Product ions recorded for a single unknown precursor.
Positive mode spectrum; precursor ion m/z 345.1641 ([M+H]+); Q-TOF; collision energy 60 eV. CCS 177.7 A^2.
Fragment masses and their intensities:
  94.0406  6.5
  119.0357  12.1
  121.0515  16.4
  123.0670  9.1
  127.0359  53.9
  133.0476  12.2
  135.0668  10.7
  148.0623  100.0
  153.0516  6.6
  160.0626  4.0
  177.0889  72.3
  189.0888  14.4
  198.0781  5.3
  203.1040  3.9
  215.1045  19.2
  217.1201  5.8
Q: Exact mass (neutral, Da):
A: 344.1561
Q: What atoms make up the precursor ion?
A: C17H19F2N6+
Q: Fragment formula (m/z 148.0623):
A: C6H6N5+
Q: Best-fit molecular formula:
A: C17H18F2N6
Q: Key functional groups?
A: benzene ring, pyrrolidine, pyrazole, pyrimidine, aryl fluoride
Q: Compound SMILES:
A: Cn1ncc2c(N)nc(N3CCC(Cc4ccc(F)c(F)c4)C3)nc21
